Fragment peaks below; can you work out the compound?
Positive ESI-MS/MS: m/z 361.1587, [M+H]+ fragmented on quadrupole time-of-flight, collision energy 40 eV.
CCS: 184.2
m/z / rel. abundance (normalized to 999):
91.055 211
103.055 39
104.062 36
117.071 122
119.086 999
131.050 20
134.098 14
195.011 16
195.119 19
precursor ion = C19H25N2O3S+
diagnostic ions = 91.055 = benzyl/tropylium
formula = C19H24N2O3S
smiles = CCc1ccc(CNC(=O)CCc2ccc(S(=O)(=O)NC)cc2)cc1
